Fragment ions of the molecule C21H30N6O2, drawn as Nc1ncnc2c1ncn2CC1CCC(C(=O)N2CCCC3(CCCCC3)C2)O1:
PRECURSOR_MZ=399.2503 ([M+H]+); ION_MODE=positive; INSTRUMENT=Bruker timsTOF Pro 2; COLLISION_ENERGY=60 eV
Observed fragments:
81.0704 (362) 83.0498 (211) 93.0707 (78) 95.0860 (632) 100.0762 (97) 128.0711 (147) 136.0622 (663) 148.0630 (115) 152.1437 (244) 154.1594 (203) 174.0780 (311) 180.1388 (268) 190.1091 (105) 218.1040 (433) 236.2014 (136) 264.1961 (999)
